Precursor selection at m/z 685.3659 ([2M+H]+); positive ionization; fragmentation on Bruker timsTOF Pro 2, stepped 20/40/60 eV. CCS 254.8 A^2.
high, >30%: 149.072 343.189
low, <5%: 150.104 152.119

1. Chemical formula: C17H22N6O2
2. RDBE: 10
3. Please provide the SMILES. CN(C)c1ccc(C(=O)NC2CCCN(c3ccnn3C)C2=O)cn1
